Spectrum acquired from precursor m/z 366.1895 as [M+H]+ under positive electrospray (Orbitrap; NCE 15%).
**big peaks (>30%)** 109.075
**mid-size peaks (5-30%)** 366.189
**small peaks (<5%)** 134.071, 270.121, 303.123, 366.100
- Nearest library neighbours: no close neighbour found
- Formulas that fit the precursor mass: C12H24FN7O5 (-0.2 ppm), C20H28FNO2S (-0.7 ppm), C18H22F3N5 (-1.4 ppm), C15H31N3O3S2 (+4.2 ppm); 19 CHNOPSFCl formulas within 5 ppm
- Top-ranked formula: C18H22F3N5
- Give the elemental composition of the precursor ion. C18H23F3N5+
- Which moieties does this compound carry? tertiary amine; pyridine; pyrrolidine; pyrazole; trifluoromethyl
- Predicted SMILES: C12CCN(Cc3cn(C)nc3C)C1CN(c1ccc(C(F)(F)F)cn1)C2
